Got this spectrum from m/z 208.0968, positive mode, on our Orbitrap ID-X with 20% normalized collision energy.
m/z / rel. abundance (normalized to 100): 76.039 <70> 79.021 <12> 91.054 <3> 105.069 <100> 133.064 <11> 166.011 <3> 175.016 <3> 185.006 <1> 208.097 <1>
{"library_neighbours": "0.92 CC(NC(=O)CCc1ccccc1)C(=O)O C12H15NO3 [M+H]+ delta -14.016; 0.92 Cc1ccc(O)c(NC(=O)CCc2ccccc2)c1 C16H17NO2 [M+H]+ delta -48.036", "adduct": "[M+H]+", "candidate_formulas": "C11H13NO3 (-0.1 ppm), C6H14ClN5O (+4.0 ppm), C5H14N5O2P (+4.9 ppm); 4 CHNOPSFCl formulas within 5 ppm", "formula": "C11H13NO3", "name": "Phenylpropionylglycine", "smiles": "O=C(O)CNC(=O)CCc1ccccc1"}
